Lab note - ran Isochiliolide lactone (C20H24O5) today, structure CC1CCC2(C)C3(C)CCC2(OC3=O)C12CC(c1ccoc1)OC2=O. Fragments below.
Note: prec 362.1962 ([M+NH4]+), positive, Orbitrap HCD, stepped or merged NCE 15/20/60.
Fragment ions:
299.1646 -> 100 / 345.1696 -> 39 / 121.1010 -> 22 / 93.0696 -> 20 / 362.1959 -> 14 / 159.1168 -> 9 / 105.0696 -> 7 / 109.1009 -> 5 / 253.1587 -> 5 / 67.0540 -> 4 / 95.0489 -> 4 / 119.0853 -> 3 / 81.0332 -> 3 / 211.1120 -> 3 / 79.0540 -> 3 / 327.1224 -> 3 / 107.0853 -> 2 / 197.0961 -> 2 / 145.0646 -> 2 / 131.0852 -> 2
